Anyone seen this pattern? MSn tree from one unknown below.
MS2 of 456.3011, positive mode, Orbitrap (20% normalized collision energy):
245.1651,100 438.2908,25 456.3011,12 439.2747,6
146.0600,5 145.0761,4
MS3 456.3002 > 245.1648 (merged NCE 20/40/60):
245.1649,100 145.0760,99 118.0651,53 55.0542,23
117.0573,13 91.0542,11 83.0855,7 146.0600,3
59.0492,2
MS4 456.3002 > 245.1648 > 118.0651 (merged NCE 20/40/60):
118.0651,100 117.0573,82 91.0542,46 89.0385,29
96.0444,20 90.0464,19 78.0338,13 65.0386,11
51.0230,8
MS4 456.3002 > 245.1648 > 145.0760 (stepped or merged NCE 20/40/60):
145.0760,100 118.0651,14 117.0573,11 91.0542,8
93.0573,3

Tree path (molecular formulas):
C30H38N3O+ -(C15H17N)-> C15H21N2O+ -(C7H13NO)-> C8H8N+
C30H38N3O+ -(C15H17N)-> C15H21N2O+ -(C6H12O)-> C9H9N2+
ADDUCT: [M+H]+
FORMULA: C30H37N3O
SMILES: CCCc1ccc(-c2ccc(N(CC(N)C(C)CC)C(=O)C3CC3c3ccccn3)cc2)cc1
NAME: (1R,2R)-2-PCCA
